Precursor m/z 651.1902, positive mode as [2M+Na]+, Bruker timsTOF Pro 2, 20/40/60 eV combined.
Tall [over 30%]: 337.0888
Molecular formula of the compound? C13H13F3N4O2.
